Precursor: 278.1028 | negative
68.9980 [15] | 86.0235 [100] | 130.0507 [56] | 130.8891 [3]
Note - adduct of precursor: [M-H]-
Possible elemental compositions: C12H19F2NO2S (-1.4 ppm), C14H17NO5 (-2.1 ppm), C15H18FNOS (+2.7 ppm), C12H16F3NO3 (+6.6 ppm), C10H21N3O2S2 (+9.2 ppm); 21 CHNOPSFCl formulas within 10 ppm
Best-fit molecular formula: C14H17NO5
Annotated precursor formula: C14H16NO5-
What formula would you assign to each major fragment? 130.0507 C5H8NO3-; 86.0235 C3H4NO2-; 68.9980 C3HO2-
Assigned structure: O=C(O)CC(NC(=O)C1COCCO1)c1ccccc1
Which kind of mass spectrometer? Bruker timsTOF Pro 2
Collision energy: 60 eV
CCS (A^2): 181.1
